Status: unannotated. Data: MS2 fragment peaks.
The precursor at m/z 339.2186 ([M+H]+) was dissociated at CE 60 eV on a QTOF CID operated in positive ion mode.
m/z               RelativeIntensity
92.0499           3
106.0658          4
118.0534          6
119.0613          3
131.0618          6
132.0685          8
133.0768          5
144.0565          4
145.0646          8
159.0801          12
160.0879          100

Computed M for [M+H]+: 339.2186 - 1.0073 = 338.2113
formula_candidates=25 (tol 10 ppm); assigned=C20H26N4O; error=+2.0 ppm; rdbe=10
Taking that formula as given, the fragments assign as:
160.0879 C9H10N3+, loss of C11H17NO
159.0801 C11H11O+, loss of C9H16N4
145.0646 C10H9O+, loss of C10H18N4
144.0565 C8H6N3+, loss of C12H21NO
131.0618 C8H7N2+, loss of C12H20N2O
106.0658 C7H8N+, loss of C13H19N3O
Here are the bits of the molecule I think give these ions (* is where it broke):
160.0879 *Cc1cnc2c(c1)c(C)nn2C
144.0565 *c1cnc2c(c1)c(C)nn2C
106.0658 *N(*)Cc1ccccc1
Candidate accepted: c1(CN(Cc2cnc3c(c2)c(C)nn3C)CC(C)(C)O)ccccc1, C20H26N4O.
